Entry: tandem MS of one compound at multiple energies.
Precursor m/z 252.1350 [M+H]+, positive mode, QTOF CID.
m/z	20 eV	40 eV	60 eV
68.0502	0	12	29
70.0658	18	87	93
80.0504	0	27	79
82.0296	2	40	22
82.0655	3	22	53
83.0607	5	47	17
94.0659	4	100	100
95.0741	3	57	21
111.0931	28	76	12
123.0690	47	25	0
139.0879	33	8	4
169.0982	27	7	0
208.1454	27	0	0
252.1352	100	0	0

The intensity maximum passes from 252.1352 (C12H18N3O3+) at low energy to 94.0659 (C6H8N+) at high energy.
FRAGMENTS: 208.1454 C11H18N3O+, 169.0982 C8H13N2O2+, 139.0879 C7H11N2O+, 123.0690 C7H9NO+, 111.0931 C6H11N2+, 95.0741 C6H9N+, 94.0659 C6H8N+, 83.0607 C4H7N2+
FORMULA: C12H17N3O3
SMILES: CCCc1nn(C2CCN(C3CC3)C2=O)c(=O)o1
